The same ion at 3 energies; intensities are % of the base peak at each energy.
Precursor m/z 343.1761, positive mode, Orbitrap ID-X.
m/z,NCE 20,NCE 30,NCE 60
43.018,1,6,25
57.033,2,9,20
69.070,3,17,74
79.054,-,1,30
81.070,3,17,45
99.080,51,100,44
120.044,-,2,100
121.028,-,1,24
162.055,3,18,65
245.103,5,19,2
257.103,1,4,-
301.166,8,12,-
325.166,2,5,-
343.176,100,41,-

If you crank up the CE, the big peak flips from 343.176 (C18H23N4O3+) to 120.044 (C7H6NO+).
{"adduct": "[M+H]+", "formula": "C18H22N4O3", "smiles": "CC(=O)Nc1ccc(C(=O)Nc2cnn(CC3CCOCC3)c2)cc1"}
